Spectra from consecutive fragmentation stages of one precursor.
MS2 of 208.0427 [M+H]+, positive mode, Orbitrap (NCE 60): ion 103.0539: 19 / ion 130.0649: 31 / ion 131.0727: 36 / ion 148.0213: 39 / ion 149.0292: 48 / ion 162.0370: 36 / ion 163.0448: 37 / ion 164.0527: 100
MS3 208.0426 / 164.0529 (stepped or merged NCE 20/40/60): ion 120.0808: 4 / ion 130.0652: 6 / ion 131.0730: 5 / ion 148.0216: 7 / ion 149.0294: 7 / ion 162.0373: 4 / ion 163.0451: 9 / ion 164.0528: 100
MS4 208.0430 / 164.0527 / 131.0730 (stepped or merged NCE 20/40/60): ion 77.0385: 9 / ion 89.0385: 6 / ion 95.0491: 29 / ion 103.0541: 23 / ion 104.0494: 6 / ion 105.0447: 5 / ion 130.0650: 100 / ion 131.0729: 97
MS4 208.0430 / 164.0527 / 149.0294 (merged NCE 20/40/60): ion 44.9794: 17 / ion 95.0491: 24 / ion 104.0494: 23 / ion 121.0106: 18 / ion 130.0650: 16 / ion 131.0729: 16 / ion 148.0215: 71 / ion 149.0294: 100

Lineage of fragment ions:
C10H10NO2S+, minus CO2 gives C9H10NS+, minus HS gives C9H9N+
C10H10NO2S+, minus CO2 gives C9H10NS+, minus CH3 gives C8H7NS+
{"formula": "C10H9NO2S", "smiles": "Cc1ccnc2sc(C(=O)O)c(C)c12"}
